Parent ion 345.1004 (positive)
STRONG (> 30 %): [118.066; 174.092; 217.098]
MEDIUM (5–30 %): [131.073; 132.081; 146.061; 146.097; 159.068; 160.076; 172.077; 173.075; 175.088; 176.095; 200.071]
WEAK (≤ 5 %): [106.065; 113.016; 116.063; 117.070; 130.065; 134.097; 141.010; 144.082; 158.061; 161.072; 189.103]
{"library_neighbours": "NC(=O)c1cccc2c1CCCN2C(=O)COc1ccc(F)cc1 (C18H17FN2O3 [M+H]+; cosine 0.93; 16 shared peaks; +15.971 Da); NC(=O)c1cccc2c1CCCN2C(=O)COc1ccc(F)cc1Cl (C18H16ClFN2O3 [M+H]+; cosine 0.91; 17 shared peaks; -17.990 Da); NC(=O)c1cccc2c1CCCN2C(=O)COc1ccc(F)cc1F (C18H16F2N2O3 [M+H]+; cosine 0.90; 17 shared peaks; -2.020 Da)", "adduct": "[M+H]+", "neutral_mass": "344.0928", "formula": "C18H17ClN2O3", "fragments": "217.098 C12H13N2O2+; 174.092 C11H12NO+; 118.066 C8H8N+", "groups": "amide, benzene ring, aryl chloride", "smiles": "NC(=O)c1cccc2c1CCCN2C(=O)COc1ccccc1Cl", "instrument": "Bruker timsTOF Pro 2", "collision_energy": "40 eV", "ccs": "179.6"}
